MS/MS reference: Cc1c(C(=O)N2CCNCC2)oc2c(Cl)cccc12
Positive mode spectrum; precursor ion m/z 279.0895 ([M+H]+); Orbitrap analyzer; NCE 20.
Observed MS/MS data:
85.076 ... 0.05 (C4H9N2+)
113.071 ... 0.06 (C5H9N2O+)
193.005 ... 1.00 (C10H6ClO2+)
236.047 ... 0.82 (C12H11ClNO2+)
262.063 ... 0.03 (C14H13ClNO2+)
279.090 ... 0.86 (C14H16ClN2O2+)
